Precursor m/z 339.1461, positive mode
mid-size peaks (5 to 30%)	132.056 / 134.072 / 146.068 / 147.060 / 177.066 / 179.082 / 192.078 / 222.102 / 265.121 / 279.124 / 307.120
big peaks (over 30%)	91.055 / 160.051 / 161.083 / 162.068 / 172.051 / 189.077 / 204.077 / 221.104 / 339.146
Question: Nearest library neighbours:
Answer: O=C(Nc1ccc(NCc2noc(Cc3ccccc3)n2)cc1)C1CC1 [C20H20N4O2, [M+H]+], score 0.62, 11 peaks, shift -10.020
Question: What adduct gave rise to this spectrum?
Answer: [M+H]+
Question: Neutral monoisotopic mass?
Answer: 338.1379
Question: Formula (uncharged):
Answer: C18H18N4O3
Question: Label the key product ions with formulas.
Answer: 307.120 C17H15N4O2+; 279.124 C16H15N4O+; 221.104 C10H13N4O2+; 189.077 C9H9N4O+; 179.082 C9H11N2O2+; 172.051 C9H6N3O+; 161.083 C8H9N4+; 91.055 C7H7+
Question: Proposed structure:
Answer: COC(=O)Nc1cccc(NCc2noc(Cc3ccccc3)n2)c1
Question: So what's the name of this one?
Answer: methyl N-(3-{[(5-benzyl-1,2,4-oxadiazol-3-yl)methyl]amino}phenyl)carbamate
Question: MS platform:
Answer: Bruker timsTOF Pro 2
Question: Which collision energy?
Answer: 20/40/60 eV combined
Question: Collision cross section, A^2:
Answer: 187.5
